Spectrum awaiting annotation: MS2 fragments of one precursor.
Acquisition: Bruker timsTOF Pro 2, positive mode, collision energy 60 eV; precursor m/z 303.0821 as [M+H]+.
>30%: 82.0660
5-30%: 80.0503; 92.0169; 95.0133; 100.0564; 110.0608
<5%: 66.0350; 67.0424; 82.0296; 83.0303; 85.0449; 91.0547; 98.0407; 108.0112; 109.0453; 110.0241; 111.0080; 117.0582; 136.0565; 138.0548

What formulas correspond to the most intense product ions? 100.0564 C5H7FN+; 95.0133 C5H3O2+; 92.0169 C2H6NOS+; 85.0449 C5H6F+; 82.0660 C5H8N+
Looking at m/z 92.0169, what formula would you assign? C2H6NOS+
What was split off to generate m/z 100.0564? C7H9NO4S
Top-ranked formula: C12H15FN2O4S
Candidate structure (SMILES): CN(C)S(=O)(=O)c1ccc(C(=O)N2CCC=C(F)C2)o1
Substance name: 5-(5-fluoro-1,2,3,6-tetrahydropyridine-1-carbonyl)-N,N-dimethylfuran-2-sulfonamide
